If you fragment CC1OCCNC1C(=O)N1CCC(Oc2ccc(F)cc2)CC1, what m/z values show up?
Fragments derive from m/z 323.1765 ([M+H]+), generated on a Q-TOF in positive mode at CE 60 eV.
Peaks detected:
MODERATE [5-30%]: 82.0659 / 84.0818 / 72.0817 / 80.0504
INTENSE [above 30% of base peak]: 100.0763
